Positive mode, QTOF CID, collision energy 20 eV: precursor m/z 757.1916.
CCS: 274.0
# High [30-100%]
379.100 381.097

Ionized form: [2M+H]+. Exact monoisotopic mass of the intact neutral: 378.0917. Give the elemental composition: C17H19ClN4O2S.
